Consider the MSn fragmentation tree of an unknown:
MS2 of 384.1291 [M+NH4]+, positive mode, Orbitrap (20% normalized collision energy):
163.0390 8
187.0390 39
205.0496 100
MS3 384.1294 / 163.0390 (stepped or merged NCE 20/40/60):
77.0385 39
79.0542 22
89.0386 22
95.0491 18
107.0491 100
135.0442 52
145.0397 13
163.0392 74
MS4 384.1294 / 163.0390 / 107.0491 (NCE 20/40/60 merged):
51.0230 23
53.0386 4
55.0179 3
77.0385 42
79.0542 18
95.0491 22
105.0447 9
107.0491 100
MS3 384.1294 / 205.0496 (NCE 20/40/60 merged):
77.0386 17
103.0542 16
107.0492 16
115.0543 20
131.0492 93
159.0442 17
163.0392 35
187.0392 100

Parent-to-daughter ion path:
C17H22NO9+, minus C8H15NO6 gives C9H7O3+, minus C2O2 gives C7H7O+
C17H22NO9+, minus C6H13NO5 gives C11H9O4+
Question: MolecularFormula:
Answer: C17H18O9
Question: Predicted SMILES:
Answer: c1(C=CC(=O)O)ccc2occc2c1OC1OC(CO)C(O)C(O)C1O
